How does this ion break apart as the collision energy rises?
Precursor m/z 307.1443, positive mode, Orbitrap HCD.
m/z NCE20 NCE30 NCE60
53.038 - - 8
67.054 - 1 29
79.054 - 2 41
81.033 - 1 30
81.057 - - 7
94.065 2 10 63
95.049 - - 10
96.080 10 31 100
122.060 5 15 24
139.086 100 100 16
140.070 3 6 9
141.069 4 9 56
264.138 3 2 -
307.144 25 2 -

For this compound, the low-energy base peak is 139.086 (C7H11N2O+) and the high-energy base peak is 96.080 (C6H10N+).
- Precursor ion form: [M+H]+
- So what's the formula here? C19H18N2O2
- Connectivity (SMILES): O=C(Cc1cccc2ccccc12)Nc1onc2c1CCCC2
